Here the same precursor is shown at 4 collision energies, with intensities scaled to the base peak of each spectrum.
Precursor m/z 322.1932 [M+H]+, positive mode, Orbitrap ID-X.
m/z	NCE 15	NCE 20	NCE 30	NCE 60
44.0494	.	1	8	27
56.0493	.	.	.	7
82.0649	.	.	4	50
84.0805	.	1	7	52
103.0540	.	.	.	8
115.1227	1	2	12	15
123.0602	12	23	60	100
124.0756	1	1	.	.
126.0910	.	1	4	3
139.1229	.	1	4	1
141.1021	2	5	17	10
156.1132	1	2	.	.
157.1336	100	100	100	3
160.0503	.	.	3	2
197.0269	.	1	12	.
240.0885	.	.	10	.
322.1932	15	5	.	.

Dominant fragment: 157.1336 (C8H17N2O+) at low energy, 123.0602 (C8H8F+) at high energy.
formula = C17H24FN3O2
smiles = CC(=O)N1CCC(CN(C)C(=O)NCc2ccc(F)c(C)c2)C1
